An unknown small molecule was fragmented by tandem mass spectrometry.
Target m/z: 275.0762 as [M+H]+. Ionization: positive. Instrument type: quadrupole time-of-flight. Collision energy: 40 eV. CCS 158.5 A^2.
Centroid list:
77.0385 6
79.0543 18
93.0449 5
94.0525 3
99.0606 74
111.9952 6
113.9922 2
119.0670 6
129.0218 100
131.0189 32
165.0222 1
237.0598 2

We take [M+H]+, so the intact neutral weighs 275.0762 - 1.0073 = 274.0689 Da.
Elemental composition C12H13ClF2N2O (+1.7 ppm, RDBE 6), picked from 38 formulas within 10 ppm.
The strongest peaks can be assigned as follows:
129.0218 C5H6ClN2+, loss of C7H8F2O
119.0670 C6H9F2+, loss of C6H5ClN2O
111.9952 C5H3ClN+, loss of C7H11F2NO
99.0606 C6H8F+, loss of C6H6ClFN2O
93.0449 C5H5N2+, loss of C7H9ClF2O
79.0543 C6H7+, loss of C6H7ClF2N2O
77.0385 C6H5+, loss of C6H9ClF2N2O
Taken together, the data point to O=C(Nc1ncccc1Cl)C1CCC(F)(F)CC1 (C12H13ClF2N2O).
